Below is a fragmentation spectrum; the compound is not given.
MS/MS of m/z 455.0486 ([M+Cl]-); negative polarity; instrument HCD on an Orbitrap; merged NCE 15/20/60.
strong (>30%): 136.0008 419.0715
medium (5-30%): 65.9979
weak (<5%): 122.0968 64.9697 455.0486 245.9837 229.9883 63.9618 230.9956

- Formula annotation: C17H19F3N2O3S2
- 2D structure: Cc1sc(-c2cc(C(F)(F)F)on2)cc1S(=O)(=O)NCCC1=CCCCC1
- Identified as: N-[2-(CYCLOHEX-1-EN-1-YL)ETHYL]-2-METHYL-5-[5-(TRIFLUOROMETHYL)-1,2-OXAZOL-3-YL]THIOPHENE-3-SULFONAMIDE
